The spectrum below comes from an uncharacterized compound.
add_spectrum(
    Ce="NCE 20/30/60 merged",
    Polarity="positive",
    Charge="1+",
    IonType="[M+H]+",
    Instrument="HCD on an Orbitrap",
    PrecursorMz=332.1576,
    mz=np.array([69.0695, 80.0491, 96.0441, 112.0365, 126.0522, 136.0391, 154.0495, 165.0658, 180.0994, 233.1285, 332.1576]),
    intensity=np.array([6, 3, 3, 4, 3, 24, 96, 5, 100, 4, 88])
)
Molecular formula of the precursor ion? C15H21F3N3O2+
Major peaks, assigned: 233.1285 C13H17N2O2+; 180.0994 C8H13F3N+; 165.0658 C8H9N2O2+; 136.0391 C7H6NO2+; 126.0522 C4H7F3N+; 112.0365 C3H5F3N+; 80.0491 C5H6N+; 69.0695 C5H9+
How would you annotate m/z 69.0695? C5H9+
To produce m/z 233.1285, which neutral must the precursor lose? C2H4F3N
Formula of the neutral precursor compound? C15H20F3N3O2
What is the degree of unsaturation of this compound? 6
Annotated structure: O=c1c(C(=O)NCC2CCN(CC(F)(F)F)CC2)cccn1C
